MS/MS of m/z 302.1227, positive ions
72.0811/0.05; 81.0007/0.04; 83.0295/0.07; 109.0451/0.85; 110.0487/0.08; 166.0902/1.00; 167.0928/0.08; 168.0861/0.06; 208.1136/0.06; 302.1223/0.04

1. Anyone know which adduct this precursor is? [M+H]+
2. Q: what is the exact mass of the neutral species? 301.1148
3. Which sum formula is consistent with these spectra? C14H20FNO3S
4. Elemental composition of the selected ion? C14H21FNO3S+
5. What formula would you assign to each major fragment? 208.1136 C12H15FNO+, 166.0902 C6H16NO2S+, 109.0451 C7H6F+, 81.0007 CH5O2S+, 72.0811 C4H10N+
6. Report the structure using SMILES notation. CCS(=O)(=O)CC(C)N(C)C(=O)Cc1ccccc1F
7. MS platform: Bruker timsTOF Pro 2
8. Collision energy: 20/40/60 eV combined
9. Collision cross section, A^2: 163.0
